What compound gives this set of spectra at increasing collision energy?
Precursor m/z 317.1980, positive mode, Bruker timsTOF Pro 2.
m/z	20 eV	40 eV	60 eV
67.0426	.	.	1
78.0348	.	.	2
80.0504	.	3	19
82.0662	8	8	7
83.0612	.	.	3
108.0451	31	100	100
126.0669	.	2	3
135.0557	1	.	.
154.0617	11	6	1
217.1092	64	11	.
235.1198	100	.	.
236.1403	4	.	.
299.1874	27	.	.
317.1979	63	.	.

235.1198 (C11H15N4O2+) is most intense at low collision energy but is overtaken by 108.0451 (C6H6NO+) at high collision energy.
1. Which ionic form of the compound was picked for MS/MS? [M+H]+
2. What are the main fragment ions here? 299.1874 C17H23N4O+, 235.1198 C11H15N4O2+, 217.1092 C11H13N4O+, 154.0617 C6H8N3O2+, 108.0451 C6H6NO+, 80.0504 C5H6N+
3. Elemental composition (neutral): C17H24N4O2
4. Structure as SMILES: Cc1c(NC(=O)c2cccn2C)c(=O)n(C2CCCCC2)n1C
